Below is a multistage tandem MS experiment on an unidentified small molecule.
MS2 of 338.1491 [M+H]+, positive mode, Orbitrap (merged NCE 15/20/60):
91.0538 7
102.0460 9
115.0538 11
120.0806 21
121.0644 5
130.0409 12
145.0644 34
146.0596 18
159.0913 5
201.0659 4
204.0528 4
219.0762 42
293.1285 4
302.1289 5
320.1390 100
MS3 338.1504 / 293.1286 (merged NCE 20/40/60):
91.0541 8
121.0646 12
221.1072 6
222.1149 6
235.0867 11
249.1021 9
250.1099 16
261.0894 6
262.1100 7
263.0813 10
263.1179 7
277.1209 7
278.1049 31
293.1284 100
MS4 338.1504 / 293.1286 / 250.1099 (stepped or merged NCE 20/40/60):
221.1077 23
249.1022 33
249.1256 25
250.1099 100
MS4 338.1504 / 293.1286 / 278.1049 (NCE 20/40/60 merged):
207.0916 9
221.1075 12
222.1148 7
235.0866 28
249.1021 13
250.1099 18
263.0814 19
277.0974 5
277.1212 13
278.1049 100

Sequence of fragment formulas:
C19H20N3O3+, minus CH3NO gives C18H17N2O2+, minus C2H3O gives C16H14N2O+
C19H20N3O3+, minus CH3NO gives C18H17N2O2+, minus CH3 gives C17H14N2O2+
Q: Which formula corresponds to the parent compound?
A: C19H19N3O3
Q: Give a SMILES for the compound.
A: COc1cccc(-c2cc(C(=O)Nc3cc(CO)ccc3C)[nH]n2)c1
